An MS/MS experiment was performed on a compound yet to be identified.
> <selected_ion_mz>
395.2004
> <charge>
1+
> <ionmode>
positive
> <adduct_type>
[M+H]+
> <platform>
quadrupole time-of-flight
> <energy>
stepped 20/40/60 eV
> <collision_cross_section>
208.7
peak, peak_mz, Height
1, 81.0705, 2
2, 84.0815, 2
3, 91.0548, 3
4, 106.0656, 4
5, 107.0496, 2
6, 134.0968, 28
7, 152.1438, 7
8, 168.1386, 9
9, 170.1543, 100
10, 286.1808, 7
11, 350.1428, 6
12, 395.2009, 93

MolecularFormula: C20H30N2O4S
Which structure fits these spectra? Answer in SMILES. CCNS(=O)(=O)c1ccc(CC(=O)N2CCC(C3CCCOC3)CC2)cc1
